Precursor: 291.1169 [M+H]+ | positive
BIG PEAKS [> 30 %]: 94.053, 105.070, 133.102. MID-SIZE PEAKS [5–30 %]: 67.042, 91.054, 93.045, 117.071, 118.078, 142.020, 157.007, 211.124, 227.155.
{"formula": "C15H18N2O2S", "fragments": "157.007 C5H5N2O2S+, 133.102 C10H13+, 118.078 C9H10+, 94.053 C5H6N2+, 93.045 C5H5N2+", "smiles": "Cc1cc(C)c(C)c(S(=O)(=O)Nc2ccncc2)c1C", "instrument": "Bruker timsTOF Pro 2", "collision_energy": "40 eV", "ccs": "169.5"}
